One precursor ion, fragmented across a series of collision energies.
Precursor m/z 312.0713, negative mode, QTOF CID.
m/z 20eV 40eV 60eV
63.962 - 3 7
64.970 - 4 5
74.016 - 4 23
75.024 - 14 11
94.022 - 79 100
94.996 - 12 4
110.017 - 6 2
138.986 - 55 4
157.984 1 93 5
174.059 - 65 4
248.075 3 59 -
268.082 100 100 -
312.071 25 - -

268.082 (C13H15FNO2S-) is most intense at low collision energy but is overtaken by 94.022 (C6H3F-) at high collision energy.
{"adduct": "[M-H]-", "fragments": "268.082 C13H15FNO2S-, 248.075 C13H14NO2S-, 174.059 C7H12NO2S-, 157.984 C6H3FO2S-, 138.986 C6H3O2S-, 94.022 C6H3F-, 75.024 C6H3-, 74.016 C6H2-", "formula": "C14H16FNO4S", "smiles": "O=C(O)c1ccc(S(=O)(=O)N2CC3CCCC3C2)c(F)c1"}
